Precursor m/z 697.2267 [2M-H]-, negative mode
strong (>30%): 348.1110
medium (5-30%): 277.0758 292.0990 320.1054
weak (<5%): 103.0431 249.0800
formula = C18H15N5O3
smiles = COc1ccc2oc(C)c(C(=O)Nc3cccc(-c4nnn[nH]4)c3)c2c1
instrument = Bruker timsTOF Pro 2
collision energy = 20/40/60 eV combined
ccs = 252.2
